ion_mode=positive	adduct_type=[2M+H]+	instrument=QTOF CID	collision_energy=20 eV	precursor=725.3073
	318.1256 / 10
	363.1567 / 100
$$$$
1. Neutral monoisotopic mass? 362.1491
2. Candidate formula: C19H18N6O2
3. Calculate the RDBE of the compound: 14
4. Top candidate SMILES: O=C(NC1CCN(C(=O)c2ccccn2)C1)c1cccc(-n2ccnn2)c1
